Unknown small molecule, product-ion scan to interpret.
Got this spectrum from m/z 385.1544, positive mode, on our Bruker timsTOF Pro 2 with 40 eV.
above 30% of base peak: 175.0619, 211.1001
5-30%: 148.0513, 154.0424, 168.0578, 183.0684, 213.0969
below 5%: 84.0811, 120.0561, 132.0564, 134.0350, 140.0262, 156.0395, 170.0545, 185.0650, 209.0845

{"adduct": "[M+H]+", "fragments": "211.1001 C11H16ClN2+; 183.0684 C9H12ClN2+; 175.0619 C8H7N4O+; 168.0578 C9H11ClN+; 148.0513 C7H6N3O+", "formula": "C19H21ClN6O", "groups": "amide; aniline nitrogen; benzene ring; pyrazole; aryl chloride", "smiles": "C(=O)(c1c[nH]nc1-c1cnn(C)c1)N1CCCN(c2ccccc2Cl)CC1"}
